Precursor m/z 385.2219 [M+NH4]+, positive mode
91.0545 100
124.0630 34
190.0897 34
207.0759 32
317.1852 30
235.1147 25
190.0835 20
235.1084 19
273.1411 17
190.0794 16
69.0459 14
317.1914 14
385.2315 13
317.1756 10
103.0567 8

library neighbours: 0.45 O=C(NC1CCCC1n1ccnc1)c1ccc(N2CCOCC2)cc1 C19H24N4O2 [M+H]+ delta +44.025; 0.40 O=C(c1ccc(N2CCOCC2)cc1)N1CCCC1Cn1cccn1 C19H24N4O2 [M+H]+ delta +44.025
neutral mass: 367.1871
formula: C19H24F3N3O
precursor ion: C19H28F3N4O+
rdbe: 8
smiles: Cc1nn(C)c(OCC(F)(F)F)c1CN1CCC(Cc2ccccc2)C1
instrument: Bruker timsTOF Pro 2
collision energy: stepped 20/40/60 eV
ccs: 188.9
